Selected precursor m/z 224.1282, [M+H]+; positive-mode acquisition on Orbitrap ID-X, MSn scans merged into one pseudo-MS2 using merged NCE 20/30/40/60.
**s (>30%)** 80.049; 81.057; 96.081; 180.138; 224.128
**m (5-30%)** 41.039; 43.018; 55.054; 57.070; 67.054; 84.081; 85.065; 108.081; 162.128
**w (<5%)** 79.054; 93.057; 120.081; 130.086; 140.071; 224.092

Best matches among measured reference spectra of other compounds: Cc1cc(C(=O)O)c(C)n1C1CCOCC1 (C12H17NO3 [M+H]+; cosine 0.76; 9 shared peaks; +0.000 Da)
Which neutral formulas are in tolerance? C12H17NO3 (+0.4 ppm), C10H19F2NS (+1.3 ppm), C7H18ClN5O (+4.2 ppm), C9H18FNO4 (-4.8 ppm), C6H18N5O2P (+5.0 ppm)
Proposed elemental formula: C12H17NO3
Note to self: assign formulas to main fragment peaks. 180.138 C11H18NO+, 96.081 C6H10N+, 80.049 C5H6N+
Proposed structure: Cc1cc(C(=O)O)c(C)n1C1CCCOC1
